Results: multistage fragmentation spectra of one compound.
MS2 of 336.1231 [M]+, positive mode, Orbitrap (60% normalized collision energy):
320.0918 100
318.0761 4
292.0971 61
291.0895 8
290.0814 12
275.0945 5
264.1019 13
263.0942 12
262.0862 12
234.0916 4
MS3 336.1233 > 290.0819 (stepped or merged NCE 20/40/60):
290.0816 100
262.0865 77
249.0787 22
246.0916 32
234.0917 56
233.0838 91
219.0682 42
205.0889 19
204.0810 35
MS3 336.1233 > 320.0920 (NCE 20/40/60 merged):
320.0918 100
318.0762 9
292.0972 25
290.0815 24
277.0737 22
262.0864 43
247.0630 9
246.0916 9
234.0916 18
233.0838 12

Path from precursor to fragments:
C20H18NO4+ -(C2H6O)-> C18H12NO3+
C20H18NO4+ -(CH4)-> C19H14NO4+
Anyone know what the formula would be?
C20H18NO4+
What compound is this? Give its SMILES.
COc1cc2c(cc1OC)-c1cc3ccc4c(c3c[n+]1CC2)OCO4
Which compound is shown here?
Epiberberine
